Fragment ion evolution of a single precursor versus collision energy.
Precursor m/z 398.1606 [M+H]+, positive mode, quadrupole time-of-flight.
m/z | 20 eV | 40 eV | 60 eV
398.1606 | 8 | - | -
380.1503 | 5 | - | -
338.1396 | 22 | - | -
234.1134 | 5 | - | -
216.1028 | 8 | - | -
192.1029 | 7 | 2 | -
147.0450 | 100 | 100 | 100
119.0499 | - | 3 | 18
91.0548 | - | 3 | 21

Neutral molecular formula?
C22H23NO6
What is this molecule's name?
2-[2-(2,3-dihydro-1-benzofuran-5-carbonyl)-6,7-dimethoxy-1,2,3,4-tetrahydroisoquinolin-1-yl]acetic acid
Connectivity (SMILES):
COc1cc2c(cc1OC)C(CC(=O)O)N(C(=O)c1ccc3c(c1)CCO3)CC2
